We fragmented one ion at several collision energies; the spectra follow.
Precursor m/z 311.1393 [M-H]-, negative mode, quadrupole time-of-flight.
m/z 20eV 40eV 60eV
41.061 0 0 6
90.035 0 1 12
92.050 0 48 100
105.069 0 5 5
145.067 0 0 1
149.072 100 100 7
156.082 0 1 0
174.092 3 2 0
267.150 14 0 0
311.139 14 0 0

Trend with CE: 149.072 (C8H9N2O-) dominant early, 92.050 (C6H6N-) dominant late.
- Assigned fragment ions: 267.150 C17H19N2O-, 149.072 C8H9N2O-, 92.050 C6H6N-, 90.035 C6H4N-
- Formula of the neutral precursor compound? C18H20N2O3
- What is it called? 6-{[(2,5-dimethylphenyl)methyl](methyl)carbamoyl}-2-methylpyridine-3-carboxylic acid
- Resolved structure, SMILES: Cc1ccc(C)c(CN(C)C(=O)c2ccc(C(=O)O)c(C)n2)c1
